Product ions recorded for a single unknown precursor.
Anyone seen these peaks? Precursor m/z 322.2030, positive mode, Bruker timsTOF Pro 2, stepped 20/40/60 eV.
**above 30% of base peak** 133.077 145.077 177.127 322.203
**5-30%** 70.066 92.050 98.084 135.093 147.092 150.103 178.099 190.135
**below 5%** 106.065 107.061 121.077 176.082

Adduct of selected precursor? [M+H]+. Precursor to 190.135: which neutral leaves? C8H8N2. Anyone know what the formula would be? C19H23N5. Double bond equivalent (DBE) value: 11. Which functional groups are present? tertiary amine, pyridine, piperazine, imidazole. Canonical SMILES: Cc1ccn2c(CN3CCN(Cc4ccncc4)CC3)cnc2c1.
